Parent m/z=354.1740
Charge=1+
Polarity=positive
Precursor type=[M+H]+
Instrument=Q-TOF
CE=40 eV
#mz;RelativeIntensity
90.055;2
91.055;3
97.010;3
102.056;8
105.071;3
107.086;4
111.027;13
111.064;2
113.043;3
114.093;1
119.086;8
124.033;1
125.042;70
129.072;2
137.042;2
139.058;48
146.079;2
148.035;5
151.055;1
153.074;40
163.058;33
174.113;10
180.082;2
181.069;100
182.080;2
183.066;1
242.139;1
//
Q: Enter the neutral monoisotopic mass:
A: 353.1661
Q: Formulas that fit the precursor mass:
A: C15H28FNO5S (-1.4 ppm), C18H27NO4S (+1.8 ppm), C11H24FN7O3S (+6.2 ppm); 44 CHNOPSFCl formulas within 10 ppm
Q: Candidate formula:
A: C18H27NO4S
Q: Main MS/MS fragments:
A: 181.069 C10H13OS+, 174.113 C8H16NO3+, 163.058 C10H11S+, 153.074 C9H13S+, 139.058 C8H11S+, 125.042 C7H9S+, 111.027 C6H7S+, 102.056 C4H8NO2+
Q: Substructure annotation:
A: carboxylic acid; amide; thiophene
Q: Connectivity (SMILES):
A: Cc1cc(CCCC(=O)N(CCC(=O)O)C2CCOCC2)c(C)s1
